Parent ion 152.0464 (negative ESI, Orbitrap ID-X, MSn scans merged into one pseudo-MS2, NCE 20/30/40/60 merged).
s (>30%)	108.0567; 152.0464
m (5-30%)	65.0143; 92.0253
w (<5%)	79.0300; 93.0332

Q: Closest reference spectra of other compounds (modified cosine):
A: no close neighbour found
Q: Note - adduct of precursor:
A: [M-H]-
Q: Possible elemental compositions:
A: C6H7N3O2 (-1.0 ppm)
Q: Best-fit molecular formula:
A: C6H7N3O2
Q: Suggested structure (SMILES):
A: CNc1cnc(C(=O)O)cn1
Q: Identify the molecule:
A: 5-(methylamino)pyrazine-2-carboxylic acid
